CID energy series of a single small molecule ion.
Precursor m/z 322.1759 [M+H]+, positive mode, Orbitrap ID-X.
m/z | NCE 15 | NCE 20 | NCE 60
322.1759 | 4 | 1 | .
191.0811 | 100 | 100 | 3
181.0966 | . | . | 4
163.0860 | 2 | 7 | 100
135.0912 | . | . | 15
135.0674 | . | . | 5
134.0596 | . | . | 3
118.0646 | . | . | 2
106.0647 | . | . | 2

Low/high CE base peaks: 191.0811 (C10H11N2O2+) / 163.0860 (C9H11N2O+).
FRAGMENTS	191.0811 C10H11N2O2+, 163.0860 C9H11N2O+, 135.0912 C8H11N2+
FORMULA	C16H23N3O4
SMILES	CC(C)CC(NC(=O)Cn1nc2c(cc1=O)CCCC2)C(=O)O
